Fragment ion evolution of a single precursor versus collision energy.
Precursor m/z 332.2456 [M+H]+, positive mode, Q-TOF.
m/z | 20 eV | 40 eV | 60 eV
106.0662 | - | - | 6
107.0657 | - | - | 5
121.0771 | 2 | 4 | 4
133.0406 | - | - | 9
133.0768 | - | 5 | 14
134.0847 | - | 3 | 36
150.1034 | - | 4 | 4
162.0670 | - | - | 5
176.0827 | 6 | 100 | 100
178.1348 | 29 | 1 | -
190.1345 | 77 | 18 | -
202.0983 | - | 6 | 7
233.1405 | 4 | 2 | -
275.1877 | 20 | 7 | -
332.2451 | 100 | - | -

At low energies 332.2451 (C18H30N5O+) dominates the spectrum; 176.0827 (C9H10N3O+) does so at high energies.
{"fragments": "275.1877 C15H23N4O+, 190.1345 C11H16N3+, 178.1348 C10H16N3+, 176.0827 C9H10N3O+, 134.0847 C8H10N2+, 133.0768 C8H9N2+", "formula": "C18H29N5O", "name": "1-cyclohexyl-3-{[6-(4-methylpiperazin-1-yl)pyridin-3-yl]methyl}urea", "smiles": "c1cc(CNC(=O)NC2CCCCC2)cnc1N1CCN(C)CC1"}
